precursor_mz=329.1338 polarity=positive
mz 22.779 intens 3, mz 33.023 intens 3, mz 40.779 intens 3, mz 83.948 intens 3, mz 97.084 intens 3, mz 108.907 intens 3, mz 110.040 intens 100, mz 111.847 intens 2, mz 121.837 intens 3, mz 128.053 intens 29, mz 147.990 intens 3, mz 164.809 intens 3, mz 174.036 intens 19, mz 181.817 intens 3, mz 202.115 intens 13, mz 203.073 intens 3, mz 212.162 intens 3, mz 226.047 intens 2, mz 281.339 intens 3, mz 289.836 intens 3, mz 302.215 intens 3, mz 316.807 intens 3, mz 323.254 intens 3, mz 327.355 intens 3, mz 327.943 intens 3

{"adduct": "[M+H]+", "candidate_formulas": "C15H21FN2O3S (+2.5 ppm), C11H20N8S2 (+3.9 ppm), C7H17F5N6O3 (-5.2 ppm), C17H22ClFO3 (+7.2 ppm), C10H19F3N6OS (-8.5 ppm); 61 CHNOPSFCl formulas within 10 ppm", "formula": "C15H21FN2O3S", "precursor_ion": "C15H22FN2O3S+", "smiles": "CC(=O)Nc1cc(S(=O)(=O)NC2CCC(C)CC2)ccc1F", "instrument": "Bruker timsTOF Pro 2", "collision_energy": "60 eV", "ccs": "188.1"}
